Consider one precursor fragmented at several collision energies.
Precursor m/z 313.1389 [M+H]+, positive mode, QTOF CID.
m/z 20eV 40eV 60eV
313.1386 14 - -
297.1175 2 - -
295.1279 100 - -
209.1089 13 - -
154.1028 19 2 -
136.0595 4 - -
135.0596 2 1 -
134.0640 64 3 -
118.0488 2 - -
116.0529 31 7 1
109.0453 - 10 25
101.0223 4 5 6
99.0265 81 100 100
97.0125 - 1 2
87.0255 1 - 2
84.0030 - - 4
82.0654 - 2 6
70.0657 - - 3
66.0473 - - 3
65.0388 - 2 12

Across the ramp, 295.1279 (C15H20FN2OS+) is the base peak at the low end and 99.0265 (C5H7S+) at the high end.
Fragments: 295.1279 C15H20FN2OS+, 209.1089 C11H14FN2O+, 154.1028 C9H13FN+, 134.0640 C5H12NOS+, 116.0529 C5H10NS+, 109.0453 C7H6F+, 99.0265 C5H7S+, 65.0388 C5H5+
Formula: C15H21FN2O2S
Smiles: O=C(NCCCc1cccc(F)c1)NCC1(O)CCSC1
Name: 1-[3-(3-fluorophenyl)propyl]-3-[(3-hydroxythiolan-3-yl)methyl]urea
